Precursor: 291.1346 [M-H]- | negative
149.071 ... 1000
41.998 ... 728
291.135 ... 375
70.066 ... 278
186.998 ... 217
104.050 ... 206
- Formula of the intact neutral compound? C15H20N2O4
- Annotate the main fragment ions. 149.071 C8H9N2O-, 70.066 C4H8N-, 41.998 CNO-
- Diagnostic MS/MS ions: 41.998 = cyanate
- SMILES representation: CC1CC(NC(=O)NCc2cccc(C(=O)O)c2)C(C)O1
- Instrument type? Orbitrap ID-X
- CE: NCE 30
